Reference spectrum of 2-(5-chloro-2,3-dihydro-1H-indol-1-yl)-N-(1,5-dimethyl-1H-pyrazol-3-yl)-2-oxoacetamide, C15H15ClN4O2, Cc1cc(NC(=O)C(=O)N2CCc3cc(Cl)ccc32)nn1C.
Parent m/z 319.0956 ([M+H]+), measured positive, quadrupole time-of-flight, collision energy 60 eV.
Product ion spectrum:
"Peak m/z","rel_int","annotation"
"69.045","10.3","C3H5N2+"
"83.025","2.4","C3H3N2O+"
"83.061","9.2","C4H7N2+"
"90.047","2.8","C7H6+"
"95.061","6.0","C5H7N2+"
"96.068","2.5","C5H8N2+"
"97.040","2.3","C4H5N2O+"
"110.072","45.2","C5H8N3+"
"117.058","23.2","C8H7N+"
"119.073","3.9","C8H9N+"
"122.035","4.5","C5H4N3O+"
"123.043","7.1",""
"125.016","2.4","C7H6Cl+"
"126.034","3.1","C9H4N+"
"127.042","5.5","C9H5N+"
"138.067","100.0","C6H8N3O+"
"145.053","4.5",""
"152.026","2.5","C8H7ClN+"
"154.041","2.6","C8H9ClN+"
"162.011","16.8","C9H5ClN+"
Collision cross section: 179.0
